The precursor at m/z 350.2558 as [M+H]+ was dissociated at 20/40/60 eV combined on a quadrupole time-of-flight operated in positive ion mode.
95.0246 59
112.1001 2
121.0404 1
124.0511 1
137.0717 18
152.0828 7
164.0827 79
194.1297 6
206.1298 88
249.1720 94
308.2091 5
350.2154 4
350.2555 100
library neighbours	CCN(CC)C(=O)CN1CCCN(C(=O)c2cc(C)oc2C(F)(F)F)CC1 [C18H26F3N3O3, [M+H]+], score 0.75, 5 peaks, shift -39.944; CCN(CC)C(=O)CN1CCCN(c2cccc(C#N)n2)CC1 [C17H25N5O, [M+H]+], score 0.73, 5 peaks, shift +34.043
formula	C18H31N5O2
fragments	249.1720 C13H21N4O+; 206.1298 C11H16N3O+; 164.0827 C8H10N3O+; 137.0717 C7H9N2O+; 95.0246 C4H3N2O+
smiles	CCN(CC)C(=O)CN1CCCN(C(=O)c2ccnn2C(C)C)CC1
name	N,N-diethyl-2-{4-[1-(propan-2-yl)-1H-pyrazole-5-carbonyl]-1,4-diazepan-1-yl}acetamide
